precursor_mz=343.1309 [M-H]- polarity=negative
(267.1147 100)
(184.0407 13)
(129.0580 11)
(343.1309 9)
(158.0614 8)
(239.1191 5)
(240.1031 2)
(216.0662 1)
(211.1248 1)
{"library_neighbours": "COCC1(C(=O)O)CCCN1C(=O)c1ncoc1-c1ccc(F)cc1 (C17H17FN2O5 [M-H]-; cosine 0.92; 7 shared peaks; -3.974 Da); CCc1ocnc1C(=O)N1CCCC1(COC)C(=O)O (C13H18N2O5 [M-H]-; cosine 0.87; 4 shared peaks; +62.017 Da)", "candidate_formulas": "C13H23F3N2O3S (+0.1 ppm), C18H20N2O5 (+2.8 ppm), C16H17FN6O2 (-4.4 ppm), C13H21ClN6O3 (+5.3 ppm), C13H26FO7P (-5.4 ppm); 68 CHNOPSFCl formulas within 10 ppm", "formula": "C18H20N2O5", "precursor_ion": "C18H19N2O5-", "smiles": "COCC1(C(=O)O)CCCN1C(=O)c1ncoc1-c1ccc(C)cc1", "instrument": "Bruker timsTOF Pro 2", "collision_energy": "stepped 20/40/60 eV", "ccs": "183.2"}
